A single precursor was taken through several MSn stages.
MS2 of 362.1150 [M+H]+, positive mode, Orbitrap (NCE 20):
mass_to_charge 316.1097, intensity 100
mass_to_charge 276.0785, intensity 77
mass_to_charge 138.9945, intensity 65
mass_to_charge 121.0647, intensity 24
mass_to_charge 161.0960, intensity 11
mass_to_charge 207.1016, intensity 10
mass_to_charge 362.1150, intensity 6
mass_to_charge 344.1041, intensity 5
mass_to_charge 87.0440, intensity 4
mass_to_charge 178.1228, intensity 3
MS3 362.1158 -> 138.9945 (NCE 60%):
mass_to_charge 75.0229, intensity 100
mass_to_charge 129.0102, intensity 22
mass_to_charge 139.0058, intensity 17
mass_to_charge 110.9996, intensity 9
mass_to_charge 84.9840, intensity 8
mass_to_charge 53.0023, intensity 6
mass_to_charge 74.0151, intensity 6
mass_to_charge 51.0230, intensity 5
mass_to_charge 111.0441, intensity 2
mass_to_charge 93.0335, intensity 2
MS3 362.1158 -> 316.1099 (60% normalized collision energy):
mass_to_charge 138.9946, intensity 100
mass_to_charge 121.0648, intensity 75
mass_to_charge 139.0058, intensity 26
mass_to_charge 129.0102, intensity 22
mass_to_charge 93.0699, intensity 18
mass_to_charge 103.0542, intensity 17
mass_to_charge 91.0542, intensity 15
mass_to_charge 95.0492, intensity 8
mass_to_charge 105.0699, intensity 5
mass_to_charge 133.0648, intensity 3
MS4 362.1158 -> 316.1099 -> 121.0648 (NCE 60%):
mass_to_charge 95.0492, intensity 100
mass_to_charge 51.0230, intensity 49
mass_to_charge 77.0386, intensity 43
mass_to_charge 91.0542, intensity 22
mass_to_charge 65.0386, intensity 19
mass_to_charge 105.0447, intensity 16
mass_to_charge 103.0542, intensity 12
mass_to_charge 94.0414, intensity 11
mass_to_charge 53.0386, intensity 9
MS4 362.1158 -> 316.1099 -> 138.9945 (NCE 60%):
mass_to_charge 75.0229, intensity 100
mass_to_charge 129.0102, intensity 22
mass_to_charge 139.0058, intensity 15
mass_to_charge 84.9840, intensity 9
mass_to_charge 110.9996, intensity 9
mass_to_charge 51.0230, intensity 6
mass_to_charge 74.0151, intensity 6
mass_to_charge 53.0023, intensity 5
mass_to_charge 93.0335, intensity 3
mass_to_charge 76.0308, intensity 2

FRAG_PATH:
C19H21ClNO4+ -(C12H17NO3)-> C7H4ClO+
C19H21ClNO4+ -(CH2O2)-> C18H19ClNO2+ -(C10H10ClNO)-> C8H9O+
C19H21ClNO4+ -(CH2O2)-> C18H19ClNO2+ -(C11H15NO)-> C7H4ClO+
{"formula": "C19H20ClNO4", "smiles": "CC(C)(Oc1ccc(CCNC(=O)c2ccc(Cl)cc2)cc1)C(=O)O", "name": "bezafibrate"}
